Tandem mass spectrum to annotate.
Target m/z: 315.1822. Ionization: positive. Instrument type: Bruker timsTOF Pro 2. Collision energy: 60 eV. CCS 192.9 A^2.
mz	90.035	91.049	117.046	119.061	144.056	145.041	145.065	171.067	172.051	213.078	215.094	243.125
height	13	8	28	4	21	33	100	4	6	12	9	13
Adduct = [M+H]+
Neutral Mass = 314.1743
Fragments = 243.125 C13H15N4O+; 215.094 C11H11N4O+; 213.078 C11H9N4O+; 144.056 C8H6N3+; 90.035 C6H4N+
Formula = C17H22N4O2
Name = N-(3-methoxy-2,2,3-trimethylcyclobutyl)-3-(1H-1,2,4-triazol-1-yl)benzamide
Smiles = COC1(C)CC(NC(=O)c2cccc(-n3cncn3)c2)C1(C)C
